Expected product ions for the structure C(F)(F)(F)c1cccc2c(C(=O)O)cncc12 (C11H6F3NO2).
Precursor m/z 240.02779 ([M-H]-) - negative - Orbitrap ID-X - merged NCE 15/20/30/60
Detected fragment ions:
- large [above 30% of base peak]: 169.02675,196.03711
- medium [5-30%]: 149.02046,240.02684
